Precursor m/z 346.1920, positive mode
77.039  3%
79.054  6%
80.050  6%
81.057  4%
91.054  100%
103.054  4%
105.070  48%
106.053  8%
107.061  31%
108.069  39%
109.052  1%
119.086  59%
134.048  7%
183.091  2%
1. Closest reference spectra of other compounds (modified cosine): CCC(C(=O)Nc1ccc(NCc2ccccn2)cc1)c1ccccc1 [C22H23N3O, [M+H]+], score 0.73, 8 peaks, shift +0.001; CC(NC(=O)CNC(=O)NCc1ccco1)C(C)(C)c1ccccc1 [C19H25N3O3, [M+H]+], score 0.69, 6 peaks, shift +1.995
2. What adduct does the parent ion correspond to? [M+H]+
3. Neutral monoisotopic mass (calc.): 345.1841
4. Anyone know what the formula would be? C22H23N3O
5. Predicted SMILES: CC(C)(C(=O)Nc1ccc(NCc2ccccn2)cc1)c1ccccc1
6. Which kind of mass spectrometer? Bruker timsTOF Pro 2
7. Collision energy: 60 eV
8. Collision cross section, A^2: 197.4
